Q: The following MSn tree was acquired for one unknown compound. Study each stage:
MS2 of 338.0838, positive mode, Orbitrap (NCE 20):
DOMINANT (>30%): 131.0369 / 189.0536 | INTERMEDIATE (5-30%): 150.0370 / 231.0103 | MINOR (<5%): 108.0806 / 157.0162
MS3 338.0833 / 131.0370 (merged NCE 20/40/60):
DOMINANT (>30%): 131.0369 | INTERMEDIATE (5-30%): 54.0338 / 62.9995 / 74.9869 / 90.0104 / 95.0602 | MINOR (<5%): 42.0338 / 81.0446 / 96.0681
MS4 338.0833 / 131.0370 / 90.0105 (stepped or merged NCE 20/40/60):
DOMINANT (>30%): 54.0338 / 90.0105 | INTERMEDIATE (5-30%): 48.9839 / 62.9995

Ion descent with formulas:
C14H17ClN5OS+, minus C9H9N3OS gives C5H8ClN2+, minus C2H3N gives C3H5ClN+
Determine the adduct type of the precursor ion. [M+H]+
Identify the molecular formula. C14H16ClN5OS
Which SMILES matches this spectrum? Cc1nn(C)c(C(=O)NNC(=S)Nc2ccc(C)cc2)c1Cl
